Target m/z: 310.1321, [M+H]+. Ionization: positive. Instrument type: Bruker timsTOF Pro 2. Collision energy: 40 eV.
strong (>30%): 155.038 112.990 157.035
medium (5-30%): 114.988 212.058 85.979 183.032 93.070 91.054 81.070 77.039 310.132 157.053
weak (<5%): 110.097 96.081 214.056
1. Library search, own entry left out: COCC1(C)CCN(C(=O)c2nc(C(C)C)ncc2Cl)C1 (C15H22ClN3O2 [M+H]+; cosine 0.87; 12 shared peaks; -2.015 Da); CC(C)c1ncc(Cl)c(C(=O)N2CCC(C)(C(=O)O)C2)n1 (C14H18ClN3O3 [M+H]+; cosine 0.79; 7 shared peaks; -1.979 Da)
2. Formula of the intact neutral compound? C15H20ClN3O2
3. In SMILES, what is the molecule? CC(C)c1ncc(Cl)c(C(=O)N2CCC3(CCOC3)C2)n1
4. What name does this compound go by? 7-[5-chloro-2-(propan-2-yl)pyrimidine-4-carbonyl]-2-oxa-7-azaspiro[4.4]nonane
